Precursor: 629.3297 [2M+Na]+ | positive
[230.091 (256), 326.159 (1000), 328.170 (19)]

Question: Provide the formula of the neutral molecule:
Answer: C15H21N5O2
Question: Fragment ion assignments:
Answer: 326.159 C15H21N5NaO2+
Question: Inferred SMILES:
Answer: Cc1cc(C)n(CCC(=O)N2CCCC2c2noc(C)n2)n1
Question: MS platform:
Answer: Bruker timsTOF Pro 2
Question: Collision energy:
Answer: 40 eV
Question: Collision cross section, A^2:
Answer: 236.5
